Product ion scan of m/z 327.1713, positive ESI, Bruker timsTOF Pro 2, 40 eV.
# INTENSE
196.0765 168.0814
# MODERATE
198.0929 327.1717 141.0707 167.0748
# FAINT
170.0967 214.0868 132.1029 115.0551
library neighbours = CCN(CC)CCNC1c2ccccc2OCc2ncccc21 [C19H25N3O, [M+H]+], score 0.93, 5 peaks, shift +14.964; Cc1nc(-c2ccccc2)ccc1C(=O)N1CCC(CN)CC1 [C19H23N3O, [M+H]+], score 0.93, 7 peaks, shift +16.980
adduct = [M+H]+
formula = C19H22N2O3
precursor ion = C19H23N2O3+
fragments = 198.0929 C13H12NO+, 196.0765 C13H10NO+, 168.0814 C12H10N+
smiles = OCC1CC(OC)CN1C(=O)c1ccc(-c2ccccc2)nc1C
